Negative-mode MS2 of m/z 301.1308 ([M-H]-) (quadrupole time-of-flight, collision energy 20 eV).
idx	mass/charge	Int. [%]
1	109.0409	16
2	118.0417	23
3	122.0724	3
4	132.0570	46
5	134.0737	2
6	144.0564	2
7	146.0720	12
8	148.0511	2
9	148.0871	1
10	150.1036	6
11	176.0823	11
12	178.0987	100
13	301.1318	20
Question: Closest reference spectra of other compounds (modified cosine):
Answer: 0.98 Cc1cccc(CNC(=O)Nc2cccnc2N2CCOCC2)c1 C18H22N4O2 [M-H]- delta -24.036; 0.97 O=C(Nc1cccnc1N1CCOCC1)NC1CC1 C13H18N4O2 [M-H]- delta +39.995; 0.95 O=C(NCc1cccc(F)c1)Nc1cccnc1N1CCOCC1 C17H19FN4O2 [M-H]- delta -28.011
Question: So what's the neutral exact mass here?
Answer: 302.1379
Question: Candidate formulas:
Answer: C7H20ClFN8O2 (-0.3 ppm), C15H18N4O3 (+0.6 ppm), C10H21F3N4OS (-2.5 ppm), C15H23FO3S (+9.5 ppm); 34 CHNOPSFCl formulas within 10 ppm
Question: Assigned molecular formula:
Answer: C15H18N4O3
Question: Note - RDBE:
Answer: 9
Question: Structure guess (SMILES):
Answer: c1ccc(NC(=O)NCc2ccoc2)c(N2CCOCC2)n1
